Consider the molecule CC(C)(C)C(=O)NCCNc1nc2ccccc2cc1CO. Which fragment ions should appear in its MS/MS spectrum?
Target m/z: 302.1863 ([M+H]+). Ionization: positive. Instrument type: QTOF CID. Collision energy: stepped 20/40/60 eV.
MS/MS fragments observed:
- SHORT, below 5%: 175.0873 [C10H11N2O+]
- MEDIUM, 5-30%: 142.0657 [C10H8N+]	157.0768 [C10H9N2+]	200.1183 [C12H14N3+]
- TALL, above 30% of base peak: 128.1076 [C7H14NO+]	183.0923 [C12H11N2+]	284.1763 [C17H22N3O+]	302.1870 [C17H24N3O2+]
